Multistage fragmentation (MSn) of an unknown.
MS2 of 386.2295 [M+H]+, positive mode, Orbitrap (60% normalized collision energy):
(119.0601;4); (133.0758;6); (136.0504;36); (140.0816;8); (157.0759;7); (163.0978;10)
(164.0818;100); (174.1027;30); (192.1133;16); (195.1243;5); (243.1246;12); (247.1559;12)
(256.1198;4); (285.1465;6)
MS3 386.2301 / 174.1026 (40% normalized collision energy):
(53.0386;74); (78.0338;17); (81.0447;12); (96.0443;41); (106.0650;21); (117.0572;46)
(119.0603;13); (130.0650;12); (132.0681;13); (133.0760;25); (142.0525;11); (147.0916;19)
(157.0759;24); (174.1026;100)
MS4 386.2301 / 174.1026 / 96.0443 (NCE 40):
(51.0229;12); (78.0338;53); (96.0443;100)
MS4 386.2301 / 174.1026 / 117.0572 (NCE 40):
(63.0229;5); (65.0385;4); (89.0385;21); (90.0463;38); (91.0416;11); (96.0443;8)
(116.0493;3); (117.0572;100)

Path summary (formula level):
C19H28N7O2+, minus C9H16N4O2 gives C10H12N3+
Formula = C19H27N7O2
Smiles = CCOc1ccnc(NC2CCN(c3nc(C(=O)N(C)C)nc(C)c3C)C2)n1
